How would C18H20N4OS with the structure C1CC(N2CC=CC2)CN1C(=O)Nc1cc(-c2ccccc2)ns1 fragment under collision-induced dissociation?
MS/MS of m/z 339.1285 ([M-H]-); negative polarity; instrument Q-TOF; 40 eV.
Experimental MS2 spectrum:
65.9972;4.3 C3NO-, 175.0357;4.3, 201.0123;59.8 C10H5N2OS-, 203.0299;4.2 C10H7N2OS-, 270.0697;45.9 C14H12N3OS-, 337.1131;100.0, 339.1247;6.8
Ion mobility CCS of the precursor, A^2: 268.3
